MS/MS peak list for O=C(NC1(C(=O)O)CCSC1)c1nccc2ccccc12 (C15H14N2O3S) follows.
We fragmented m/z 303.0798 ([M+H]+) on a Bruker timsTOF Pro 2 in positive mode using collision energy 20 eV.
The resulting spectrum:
| m/z | rel. int. | ion |
|---|---|---|
| 102.038 | 3 | C4H8NS+ |
| 128.050 | 51 | C9H6N+ |
| 155.061 | 7 | C10H7N2+ |
| 156.045 | 29 | C10H6NO+ |
| 173.072 | 7 | C10H9N2O+ |
| 174.056 | 22 |  |
| 257.075 | 100 | C14H13N2OS+ |
| 303.081 | 60 | C15H15N2O3S+ |
Ion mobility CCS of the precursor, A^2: 167.0
